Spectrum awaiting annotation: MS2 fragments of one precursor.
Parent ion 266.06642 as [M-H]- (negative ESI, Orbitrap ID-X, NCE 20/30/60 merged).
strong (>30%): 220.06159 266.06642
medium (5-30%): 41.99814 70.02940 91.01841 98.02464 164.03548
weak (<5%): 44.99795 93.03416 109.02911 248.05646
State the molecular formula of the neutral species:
C12H13NO6
Annotated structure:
C(=O)(NCC(C)(O)C(=O)O)c1ccc2c(c1)OCO2
